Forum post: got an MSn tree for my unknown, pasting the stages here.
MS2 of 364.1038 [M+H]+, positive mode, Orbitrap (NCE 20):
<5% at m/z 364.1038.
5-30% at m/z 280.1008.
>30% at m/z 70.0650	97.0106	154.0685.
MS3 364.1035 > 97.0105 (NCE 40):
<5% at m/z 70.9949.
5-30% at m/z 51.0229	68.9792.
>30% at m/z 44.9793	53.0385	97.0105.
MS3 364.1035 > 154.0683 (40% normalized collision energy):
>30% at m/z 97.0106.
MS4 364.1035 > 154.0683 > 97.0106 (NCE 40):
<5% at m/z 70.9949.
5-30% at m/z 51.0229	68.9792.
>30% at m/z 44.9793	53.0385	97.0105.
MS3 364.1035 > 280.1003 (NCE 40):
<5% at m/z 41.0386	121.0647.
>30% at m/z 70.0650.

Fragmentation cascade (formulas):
C18H22NO3S2+ -(C13H17NO3S)-> C5H5S+
C18H22NO3S2+ -(C10H10O3S)-> C8H12NS+ -(C3H7N)-> C5H5S+
C18H22NO3S2+ -(C4H4S)-> C14H18NO3S+
formula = C18H21NO3S2
smiles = CS(=O)(=O)c1ccc(CCC(=O)N(Cc2ccsc2)C2CC2)cc1
